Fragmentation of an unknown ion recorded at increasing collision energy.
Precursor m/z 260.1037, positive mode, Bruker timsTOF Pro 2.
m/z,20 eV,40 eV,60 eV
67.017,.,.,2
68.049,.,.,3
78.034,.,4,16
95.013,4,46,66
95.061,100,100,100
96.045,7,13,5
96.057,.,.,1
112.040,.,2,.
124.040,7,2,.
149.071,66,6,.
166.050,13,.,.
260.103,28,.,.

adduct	[M+H]+
formula	C13H13N3O3
smiles	O=C(CCNC(=O)c1ccoc1)Nc1ccncc1
